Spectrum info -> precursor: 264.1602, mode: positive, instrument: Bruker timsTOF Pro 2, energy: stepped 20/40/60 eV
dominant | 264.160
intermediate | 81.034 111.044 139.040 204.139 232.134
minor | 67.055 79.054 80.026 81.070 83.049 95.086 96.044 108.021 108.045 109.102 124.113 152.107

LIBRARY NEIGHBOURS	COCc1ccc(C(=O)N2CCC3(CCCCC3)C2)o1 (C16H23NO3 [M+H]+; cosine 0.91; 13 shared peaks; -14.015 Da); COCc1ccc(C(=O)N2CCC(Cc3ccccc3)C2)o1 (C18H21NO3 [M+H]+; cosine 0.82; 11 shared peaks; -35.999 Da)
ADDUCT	[M+H]+
NEUTRAL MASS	263.1521
FORMULA	C15H21NO3
SMILES	COCc1ccc(C(=O)N2CC3CCCCC3C2)o1
